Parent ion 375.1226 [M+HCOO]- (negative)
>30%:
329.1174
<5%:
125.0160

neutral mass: 330.1247
candidate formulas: C17H27ClS2 (+0.4 ppm), C9H23ClN6O3S (+0.9 ppm), C17H19ClN4O (-1.0 ppm), C12H16F2N6O3 (-2.4 ppm), C10H16ClFN10 (+3.6 ppm); 31 CHNOPSFCl formulas within 5 ppm
formula: C17H19ClN4O
precursor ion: C18H20ClN4O3-
fragments: 329.1174 C17H18ClN4O-
name: 2-(4-CHLOROPHENYL)-N-[2-(PIPERIDIN-1-YL)PYRIMIDIN-5-YL]ACETAMIDE
smiles: c1(CC(=O)Nc2cnc(N3CCCCC3)nc2)ccc(Cl)cc1
instrument: Orbitrap ID-X
collision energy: NCE 15
